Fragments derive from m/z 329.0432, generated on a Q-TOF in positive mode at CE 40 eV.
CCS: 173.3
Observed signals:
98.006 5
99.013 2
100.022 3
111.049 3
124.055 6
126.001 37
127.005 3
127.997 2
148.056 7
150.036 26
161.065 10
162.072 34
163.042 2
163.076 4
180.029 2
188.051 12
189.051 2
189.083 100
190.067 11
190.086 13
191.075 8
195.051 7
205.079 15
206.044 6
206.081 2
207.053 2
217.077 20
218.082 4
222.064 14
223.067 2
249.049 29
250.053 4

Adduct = [M+H]+
Formula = C13H13FN2O3S2
Smiles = Cc1ncsc1C(=O)Nc1ccc(F)cc1CS(C)(=O)=O
Name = N-[4-fluoro-2-(methanesulfonylmethyl)phenyl]-4-methyl-1,3-thiazole-5-carboxamide
